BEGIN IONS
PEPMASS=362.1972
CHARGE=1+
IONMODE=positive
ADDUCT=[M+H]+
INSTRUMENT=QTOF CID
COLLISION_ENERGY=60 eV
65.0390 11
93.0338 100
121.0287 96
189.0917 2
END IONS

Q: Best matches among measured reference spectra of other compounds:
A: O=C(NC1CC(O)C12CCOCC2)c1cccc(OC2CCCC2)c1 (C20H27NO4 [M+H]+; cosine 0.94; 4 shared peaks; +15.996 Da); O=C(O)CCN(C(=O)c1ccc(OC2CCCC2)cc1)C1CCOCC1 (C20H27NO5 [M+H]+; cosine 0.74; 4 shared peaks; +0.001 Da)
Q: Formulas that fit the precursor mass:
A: C20H27NO5 (+2.8 ppm), C9H26F2N9O2P (-4.4 ppm), C15H27F4NO4 (+6.4 ppm), C24H27NS (+9.7 ppm); 40 CHNOPSFCl formulas within 10 ppm
Q: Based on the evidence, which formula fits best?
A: C20H27NO5
Q: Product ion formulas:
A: 121.0287 C7H5O2+; 93.0338 C6H5O+; 65.0390 C5H5+
Q: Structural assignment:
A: O=C(O)CCN(C(=O)c1cccc(OC2CCCC2)c1)C1CCOCC1
